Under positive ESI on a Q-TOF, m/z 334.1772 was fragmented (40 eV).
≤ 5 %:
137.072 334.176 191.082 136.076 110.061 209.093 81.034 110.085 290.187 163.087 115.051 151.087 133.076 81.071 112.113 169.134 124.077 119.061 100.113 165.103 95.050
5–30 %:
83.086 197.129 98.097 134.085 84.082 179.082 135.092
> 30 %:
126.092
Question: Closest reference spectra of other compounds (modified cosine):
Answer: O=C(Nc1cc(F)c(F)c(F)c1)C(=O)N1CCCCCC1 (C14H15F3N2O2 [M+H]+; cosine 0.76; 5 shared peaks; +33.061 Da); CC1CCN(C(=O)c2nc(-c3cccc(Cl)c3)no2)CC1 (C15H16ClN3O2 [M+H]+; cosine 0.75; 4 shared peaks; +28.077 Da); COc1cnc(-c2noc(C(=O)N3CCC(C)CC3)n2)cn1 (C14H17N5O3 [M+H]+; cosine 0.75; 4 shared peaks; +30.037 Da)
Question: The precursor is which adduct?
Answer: [M+H]+
Question: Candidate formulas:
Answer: C10H20F5N7 (-0.3 ppm), C17H23N3O4 (+3.2 ppm), C12H24ClN7O2 (+5.8 ppm); 33 CHNOPSFCl formulas within 10 ppm
Question: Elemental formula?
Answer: C17H23N3O4
Question: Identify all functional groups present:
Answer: amide; lactam; piperidine; piperazine; furan
Question: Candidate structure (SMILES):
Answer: Cc1ccc(N2CCN(C(=O)C(=O)N3CCCC(C)C3)CC2=O)o1
Question: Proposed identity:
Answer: 1-[4-(5-methylfuran-2-yl)-3-oxopiperazin-1-yl]-2-(3-methylpiperidin-1-yl)ethane-1,2-dione
